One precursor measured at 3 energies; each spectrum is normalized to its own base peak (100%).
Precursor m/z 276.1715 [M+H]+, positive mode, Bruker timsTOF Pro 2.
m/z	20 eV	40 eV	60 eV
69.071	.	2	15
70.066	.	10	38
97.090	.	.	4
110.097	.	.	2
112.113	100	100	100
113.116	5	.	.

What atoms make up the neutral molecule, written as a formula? C15H21N3O2. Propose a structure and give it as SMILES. c1(-c2cc(C)oc2C)noc(CN2CCC(C)CC2)n1.
